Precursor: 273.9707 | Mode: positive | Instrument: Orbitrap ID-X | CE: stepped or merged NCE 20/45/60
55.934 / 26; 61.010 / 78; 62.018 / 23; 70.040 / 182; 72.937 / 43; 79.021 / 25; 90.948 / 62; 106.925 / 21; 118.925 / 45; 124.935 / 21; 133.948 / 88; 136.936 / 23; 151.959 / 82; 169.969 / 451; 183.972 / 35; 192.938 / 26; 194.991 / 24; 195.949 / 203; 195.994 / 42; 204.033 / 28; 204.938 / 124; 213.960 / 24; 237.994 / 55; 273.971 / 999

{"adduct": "[M+H]+", "neutral_mass": "272.9627", "formula": "C10H6Cl3N3", "name": "Loreclezole", "smiles": "ClC(=Cn1cncn1)c1ccc(Cl)cc1Cl"}
